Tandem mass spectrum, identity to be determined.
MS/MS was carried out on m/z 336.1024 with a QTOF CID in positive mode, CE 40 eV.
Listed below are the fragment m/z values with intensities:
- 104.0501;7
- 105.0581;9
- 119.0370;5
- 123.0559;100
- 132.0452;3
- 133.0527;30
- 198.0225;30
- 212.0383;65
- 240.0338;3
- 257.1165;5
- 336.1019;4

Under [M+H]+, neutral M equals 336.1024 - 1.0073 = 335.0951 Da.
We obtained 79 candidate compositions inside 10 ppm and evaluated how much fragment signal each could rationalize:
C12H18FN3O5S 0.0 ppm, 100%
C10H12F3N7O3 -0.7 ppm, 100%
C15H17N3O4S +3.4 ppm, 100%
Candidates C15H17N3O4S and C10H12F3N7O3 share identical fragment coverage; final call C15H17N3O4S (+3.4 ppm, RDBE 9).
Given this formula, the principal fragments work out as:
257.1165 C14H15N3O2+, loss of CH3O2S
212.0383 C9H10NO3S+, loss of C6H8N2O
198.0225 C8H8NO3S+, loss of C7H10N2O
133.0527 C8H7NO+, loss of C7H11N2O3S
132.0452 C8H6NO+, loss of C7H12N2O3S
123.0559 C6H7N2O+, loss of C9H11NO3S
105.0581 C7H7N+, loss of C8H11N2O4S
104.0501 C7H6N+, loss of C8H12N2O4S
Substructures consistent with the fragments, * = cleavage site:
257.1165 *c1ccc2c(c1)N(C(=O)c1cc(C)nn1C)CCO2
212.0383 *N1CCOc2ccc(S(C)(=O)=O)cc21
198.0225 *N1CCOc2ccc(S(*)(=O)=O)cc21
133.0527 *c1ccc2c(c1)N(*)CCO2
Pretty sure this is Cn1nc(C)cc1C(=O)N1CCOc2ccc(S(C)(=O)=O)cc21 - formula checks out as C15H17N3O4S.
